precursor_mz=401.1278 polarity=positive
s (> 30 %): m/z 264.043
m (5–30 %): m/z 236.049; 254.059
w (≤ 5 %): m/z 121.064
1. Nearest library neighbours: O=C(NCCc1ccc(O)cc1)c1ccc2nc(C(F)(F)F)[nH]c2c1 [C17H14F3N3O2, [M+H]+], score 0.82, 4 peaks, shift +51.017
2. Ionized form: [M+H]+
3. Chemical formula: C19H20N4O4S
4. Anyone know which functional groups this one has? amide; lactam; methoxy; thioether; benzene ring
5. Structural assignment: COc1cccc(CNC(=O)Cn2ncc3c(c2=O)N(C2CC2)C(=O)CS3)c1
6. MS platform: Orbitrap ID-X
7. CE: 20% (normalized)
